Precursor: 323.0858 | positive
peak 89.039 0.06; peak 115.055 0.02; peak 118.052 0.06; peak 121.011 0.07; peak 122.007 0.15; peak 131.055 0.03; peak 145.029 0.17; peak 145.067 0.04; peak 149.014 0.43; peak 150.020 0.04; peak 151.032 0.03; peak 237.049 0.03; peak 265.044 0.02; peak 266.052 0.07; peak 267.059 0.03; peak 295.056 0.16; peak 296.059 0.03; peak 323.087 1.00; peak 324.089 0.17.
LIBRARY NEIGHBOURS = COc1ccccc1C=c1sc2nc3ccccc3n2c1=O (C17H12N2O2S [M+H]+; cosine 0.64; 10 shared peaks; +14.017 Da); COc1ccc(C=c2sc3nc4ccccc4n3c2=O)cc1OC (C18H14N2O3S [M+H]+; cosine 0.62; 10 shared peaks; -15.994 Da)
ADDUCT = [M+H]+
CANDIDATE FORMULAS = C15H12F6O (-2.2 ppm), C16H19O3PS (-2.3 ppm), C18H14N2O2S (+2.9 ppm), C15H12F2N2O4 (+6.2 ppm); 83 CHNOPSFCl formulas within 10 ppm
FORMULA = C18H14N2O2S
FRAGMENTS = 295.056 C16H11N2O2S+, 266.052 C15H10N2OS+, 89.039 C7H5+
RDBE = 13
GROUPS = benzene ring; imidazole; thiazole
SMILES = CCOc1ccccc1C=c1sc2nc3ccccc3n2c1=O
INSTRUMENT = Bruker timsTOF Pro 2
COLLISION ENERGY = stepped 20/40/60 eV
CCS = 174.1
